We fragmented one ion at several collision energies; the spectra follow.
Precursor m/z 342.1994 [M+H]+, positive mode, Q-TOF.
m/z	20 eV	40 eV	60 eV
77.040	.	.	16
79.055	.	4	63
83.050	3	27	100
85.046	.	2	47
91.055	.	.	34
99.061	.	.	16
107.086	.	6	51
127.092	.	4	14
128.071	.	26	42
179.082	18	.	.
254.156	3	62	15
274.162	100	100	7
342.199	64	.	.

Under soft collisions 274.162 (C14H22F2NO2+) leads; under hard collisions 83.050 (C5H7O+) leads.
Q: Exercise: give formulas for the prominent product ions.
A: 274.162 C14H22F2NO2+; 254.156 C14H21FNO2+; 179.082 C9H11N2O2+; 128.071 C6H10NO2+; 127.092 C8H12F+; 107.086 C8H11+; 99.061 C6H8F+; 85.046 C5H6F+
Q: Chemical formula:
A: C17H25F2N3O2
Q: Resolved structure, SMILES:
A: O=C(NCCC1CCC(F)(F)CC1)C1OCCC1Cn1cccn1
